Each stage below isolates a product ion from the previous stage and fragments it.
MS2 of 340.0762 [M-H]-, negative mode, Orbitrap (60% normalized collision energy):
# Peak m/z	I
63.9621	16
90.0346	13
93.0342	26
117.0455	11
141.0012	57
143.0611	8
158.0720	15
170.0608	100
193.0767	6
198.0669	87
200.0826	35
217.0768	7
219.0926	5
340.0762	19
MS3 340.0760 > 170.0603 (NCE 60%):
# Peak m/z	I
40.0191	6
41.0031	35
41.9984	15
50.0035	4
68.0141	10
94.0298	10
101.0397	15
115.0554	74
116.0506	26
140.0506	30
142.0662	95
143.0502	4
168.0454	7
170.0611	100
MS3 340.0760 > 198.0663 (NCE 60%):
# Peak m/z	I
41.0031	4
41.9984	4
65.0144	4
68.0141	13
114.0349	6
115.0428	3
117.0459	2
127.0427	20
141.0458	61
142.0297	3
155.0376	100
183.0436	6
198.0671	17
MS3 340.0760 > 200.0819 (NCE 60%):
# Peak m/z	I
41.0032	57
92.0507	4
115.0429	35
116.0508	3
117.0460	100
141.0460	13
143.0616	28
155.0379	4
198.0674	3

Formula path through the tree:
C17H14N3O3S- -(C6H6O2S)-> C11H8N3O-
C17H14N3O3S- -(C6H4O2S)-> C11H10N3O-
Elemental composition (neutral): C17H15N3O3S. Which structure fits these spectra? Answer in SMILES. c1cccc(S(=O)(=O)Nc2ccccc2-c2ccc(=O)n(C)n2)c1.
